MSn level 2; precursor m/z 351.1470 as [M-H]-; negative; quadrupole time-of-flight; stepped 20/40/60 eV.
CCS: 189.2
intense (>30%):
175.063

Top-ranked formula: C19H20N4O3. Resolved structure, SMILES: CCC(CNC(=O)c1ccc2c(c1)nnn2C)(C(=O)O)c1ccccc1.
